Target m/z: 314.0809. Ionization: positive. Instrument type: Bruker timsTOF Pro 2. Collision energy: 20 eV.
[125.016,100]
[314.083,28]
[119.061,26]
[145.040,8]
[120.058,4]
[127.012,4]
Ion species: [M+H]+
Calculate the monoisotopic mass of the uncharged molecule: 313.0730
Candidate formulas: C15H12ClN5O (+1.9 ppm), C13H11N7OS (-3.1 ppm), C9H14ClF2N5O3 (-5.4 ppm), C9H17Cl2N5O3 (+8.9 ppm), C12H16ClN5OS (-8.9 ppm); 61 CHNOPSFCl formulas within 10 ppm
Identify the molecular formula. C15H12ClN5O
Assign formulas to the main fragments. 125.016 C7H6Cl+
Proposed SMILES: O=C(NCc1ccc(Cl)cc1)c1cccc(-n2cnnn2)c1
